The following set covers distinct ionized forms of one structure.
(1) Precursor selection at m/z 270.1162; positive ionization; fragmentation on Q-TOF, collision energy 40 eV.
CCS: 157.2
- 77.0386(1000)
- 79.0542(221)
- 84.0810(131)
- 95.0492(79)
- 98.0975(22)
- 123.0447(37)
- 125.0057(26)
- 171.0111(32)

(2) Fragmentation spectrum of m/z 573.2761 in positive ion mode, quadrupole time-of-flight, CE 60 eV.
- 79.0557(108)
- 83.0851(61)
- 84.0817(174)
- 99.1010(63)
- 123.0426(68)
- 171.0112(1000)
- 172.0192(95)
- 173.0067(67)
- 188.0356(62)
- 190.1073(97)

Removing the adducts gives 286.1355 from 270.1162 as [M+H-NH3]+; 286.1344 from 573.2761 as [2M+H]+.
Formula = C13H22N2O3S
Fragments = from the [M+H-NH3]+ precursor, 171.0111 C7H7O3S+; 95.0492 C6H7O+; 84.0810 C5H10N+; 79.0542 C6H7+; 77.0386 C6H5+
Smiles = C(C)C(N)(CC)CNS(=O)(=O)c1ccccc1OC
